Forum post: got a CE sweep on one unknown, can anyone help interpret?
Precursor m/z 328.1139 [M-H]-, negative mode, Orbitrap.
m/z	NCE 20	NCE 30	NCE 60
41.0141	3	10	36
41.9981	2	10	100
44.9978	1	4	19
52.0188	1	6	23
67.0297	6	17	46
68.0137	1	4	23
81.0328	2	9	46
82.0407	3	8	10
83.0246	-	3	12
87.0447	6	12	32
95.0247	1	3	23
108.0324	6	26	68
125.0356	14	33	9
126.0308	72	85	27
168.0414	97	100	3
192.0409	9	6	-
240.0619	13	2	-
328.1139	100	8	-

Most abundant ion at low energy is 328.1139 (C13H18N3O7-); at high energy it is 41.9981 (CNO-).
Which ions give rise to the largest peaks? 240.0619 C9H10N3O5-, 168.0414 C6H6N3O3-, 126.0308 C4H4N3O2-, 125.0356 C5H5N2O2-, 108.0324 C5H4N2O-, 95.0247 C4H3N2O-, 87.0447 C4H7O2-, 82.0407 C3H4N3-
Molecular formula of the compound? C13H19N3O7
Structure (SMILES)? CC(C)C(=O)OCC1OC(n2ccc(NO)nc2=O)C(O)C1O
